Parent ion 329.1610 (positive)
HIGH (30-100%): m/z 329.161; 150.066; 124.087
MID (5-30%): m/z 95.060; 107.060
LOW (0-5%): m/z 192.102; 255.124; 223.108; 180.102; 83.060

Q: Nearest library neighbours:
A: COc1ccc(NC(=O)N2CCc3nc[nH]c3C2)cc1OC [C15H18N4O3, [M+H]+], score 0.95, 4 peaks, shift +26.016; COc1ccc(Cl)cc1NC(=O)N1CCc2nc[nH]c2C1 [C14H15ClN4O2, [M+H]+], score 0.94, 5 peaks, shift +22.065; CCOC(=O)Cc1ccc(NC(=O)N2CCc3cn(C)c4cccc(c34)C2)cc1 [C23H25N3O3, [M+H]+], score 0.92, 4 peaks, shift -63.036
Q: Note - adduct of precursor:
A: [M+H]+
Q: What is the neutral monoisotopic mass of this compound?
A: 328.1535
Q: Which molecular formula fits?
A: C17H20N4O3
Q: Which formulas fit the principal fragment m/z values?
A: 150.066 C7H8N3O+, 124.087 C6H10N3+, 107.060 C6H7N2+, 95.060 C5H7N2+
Q: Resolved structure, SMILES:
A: CCOC(=O)Cc1ccc(NC(=O)N2CCc3nc[nH]c3C2)cc1
Q: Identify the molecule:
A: ETHYL 2-[4-({1H,4H,5H,6H,7H-IMIDAZO[4,5-C]PYRIDINE-5-CARBONYL}AMINO)PHENYL]ACETATE
Q: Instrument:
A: Orbitrap ID-X
Q: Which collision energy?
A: 20% (normalized)
